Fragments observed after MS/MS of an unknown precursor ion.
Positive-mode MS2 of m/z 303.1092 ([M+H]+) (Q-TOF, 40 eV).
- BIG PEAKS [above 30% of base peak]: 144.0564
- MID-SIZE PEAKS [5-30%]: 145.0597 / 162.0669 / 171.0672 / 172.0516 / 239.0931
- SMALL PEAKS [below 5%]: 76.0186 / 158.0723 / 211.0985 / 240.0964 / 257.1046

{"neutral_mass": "302.1015", "neutral_losses": "CH2O2 (formic acid (or H2O + CO)) to 257.1046", "formula": "C14H14N4O4", "groups": "carboxylic acid, amide, pyridine, pyrazole", "smiles": "O=C(NC1CCOC1C(=O)O)c1cc(-n2cccn2)ccn1"}
